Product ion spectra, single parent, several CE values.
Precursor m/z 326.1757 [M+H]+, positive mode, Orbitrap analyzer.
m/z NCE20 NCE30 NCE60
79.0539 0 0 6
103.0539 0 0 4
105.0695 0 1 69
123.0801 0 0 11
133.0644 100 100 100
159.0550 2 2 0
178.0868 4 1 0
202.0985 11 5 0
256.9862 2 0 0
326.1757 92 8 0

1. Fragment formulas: 133.0644 C9H9O+; 123.0801 C8H11O+; 105.0695 C8H9+
2. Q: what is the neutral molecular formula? C20H23NO3
3. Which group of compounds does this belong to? Organoheterocyclic compounds > Isoquinolines and derivatives
4. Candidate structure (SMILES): COc1cc2c(cc1OC)CN(C(=O)c1cccc(C)c1C)CC2
